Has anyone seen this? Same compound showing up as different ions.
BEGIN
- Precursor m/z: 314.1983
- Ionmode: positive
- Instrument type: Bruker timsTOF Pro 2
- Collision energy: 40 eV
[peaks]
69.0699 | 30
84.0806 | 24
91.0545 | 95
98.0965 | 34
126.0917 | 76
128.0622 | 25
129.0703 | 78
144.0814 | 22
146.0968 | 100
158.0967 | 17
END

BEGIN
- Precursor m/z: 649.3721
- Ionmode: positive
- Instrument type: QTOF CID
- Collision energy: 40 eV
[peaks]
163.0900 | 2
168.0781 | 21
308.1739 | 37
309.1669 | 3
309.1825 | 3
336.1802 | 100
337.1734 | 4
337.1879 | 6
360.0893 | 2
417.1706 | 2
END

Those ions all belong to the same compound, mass 313.1910 from 314.1983 as [M+H]+, 313.1914 from 649.3721 as [2M+Na]+.
{"formula": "C17H23N5O", "fragments": "from the [2M+Na]+ precursor, 336.1802 C17H23N5NaO+", "smiles": "O=C(Cn1nnnc1CCCc1ccccc1)NCC1CCC1"}
